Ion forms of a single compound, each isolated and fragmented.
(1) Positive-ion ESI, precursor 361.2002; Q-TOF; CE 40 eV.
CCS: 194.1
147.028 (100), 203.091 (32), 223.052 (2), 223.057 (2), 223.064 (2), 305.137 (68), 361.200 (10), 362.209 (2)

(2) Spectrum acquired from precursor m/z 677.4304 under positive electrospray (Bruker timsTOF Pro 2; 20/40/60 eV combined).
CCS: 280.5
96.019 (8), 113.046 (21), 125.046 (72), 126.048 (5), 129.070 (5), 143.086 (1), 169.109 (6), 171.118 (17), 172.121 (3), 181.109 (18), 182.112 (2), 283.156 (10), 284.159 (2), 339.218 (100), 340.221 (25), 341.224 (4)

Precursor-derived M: 338.2110 from 361.2002 as [M+Na]+, 338.2116 from 677.4304 as [2M+H]+.
Question: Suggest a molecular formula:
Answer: C20H26N4O
Question: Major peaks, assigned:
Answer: from the [2M+H]+ precursor, 339.218 C20H27N4O+; 283.156 C16H19N4O+; 181.109 C8H13N4O+; 171.118 C13H15+; 125.046 C4H5N4O+
Question: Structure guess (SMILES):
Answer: CC(C)(C)n1cnc(C(=O)N2CC3(CCCC3)C2c2ccccc2)n1
